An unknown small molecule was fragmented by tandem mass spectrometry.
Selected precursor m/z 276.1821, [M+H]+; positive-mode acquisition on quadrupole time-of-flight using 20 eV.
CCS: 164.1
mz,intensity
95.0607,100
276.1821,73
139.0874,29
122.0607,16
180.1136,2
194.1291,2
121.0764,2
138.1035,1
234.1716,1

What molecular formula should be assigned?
C14H21N5O
Can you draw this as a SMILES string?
Cc1nnc(C2CCCN(Cc3ccnn3C)C2C)o1
Which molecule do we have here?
(2S,3S)-2-methyl-3-(5-methyl-1,3,4-oxadiazol-2-yl)-1-[(1-methyl-1H-pyrazol-5-yl)methyl]piperidine
